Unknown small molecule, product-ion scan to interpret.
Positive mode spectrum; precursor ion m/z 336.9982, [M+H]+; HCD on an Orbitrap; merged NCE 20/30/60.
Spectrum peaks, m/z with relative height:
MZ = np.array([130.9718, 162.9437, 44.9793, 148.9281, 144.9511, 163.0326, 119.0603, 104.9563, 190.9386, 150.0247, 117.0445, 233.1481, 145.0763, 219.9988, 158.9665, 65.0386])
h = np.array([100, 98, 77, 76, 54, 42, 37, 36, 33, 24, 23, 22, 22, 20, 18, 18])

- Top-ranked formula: C13H9ClN4OS2
- Structure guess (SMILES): O=C(CSc1nnnn1-c1ccccc1)c1ccc(Cl)s1
